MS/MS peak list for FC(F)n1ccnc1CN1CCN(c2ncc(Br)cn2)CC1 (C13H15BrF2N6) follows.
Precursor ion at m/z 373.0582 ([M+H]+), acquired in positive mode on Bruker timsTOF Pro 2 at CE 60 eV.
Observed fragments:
+++, > 30 % at m/z 156.940 [C4H2BrN2+], 199.982 [C6H7BrN3+], 225.998 [C8H9BrN3+].
++, 5–30 % at m/z 78.035 [C5H4N+], 82.066 [C5H8N+], 119.060 [C7H7N2+], 157.960, 172.972, 173.967 [C4H5BrN3+], 183.951 [C5H3BrN3+], 185.967 [C5H5BrN3+], 197.967 [C6H5BrN3+], 210.974, 211.982 [C7H7BrN3+], 223.983 [C8H7BrN3+], 224.978 [C7H6BrN4+], 240.001 [C8H9BrN4+].
+, ≤ 5 % at m/z 196.972 [C7H6BrN2+], 255.025 [C9H12BrN4+].
Collision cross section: 178.1
